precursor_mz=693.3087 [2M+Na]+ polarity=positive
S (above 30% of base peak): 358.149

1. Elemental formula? C15H21N5O4
2. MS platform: Bruker timsTOF Pro 2
3. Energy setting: 20 eV
4. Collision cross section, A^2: 263.6
